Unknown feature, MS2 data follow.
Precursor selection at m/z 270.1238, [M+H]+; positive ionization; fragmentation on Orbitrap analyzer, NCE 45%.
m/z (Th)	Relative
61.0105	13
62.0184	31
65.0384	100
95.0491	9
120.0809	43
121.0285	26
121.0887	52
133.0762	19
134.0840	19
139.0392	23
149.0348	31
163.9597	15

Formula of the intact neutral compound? C15H15N3O2. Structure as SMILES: CN(C)c1ccc(N=Nc2ccc(C(=O)O)cc2)cc1.
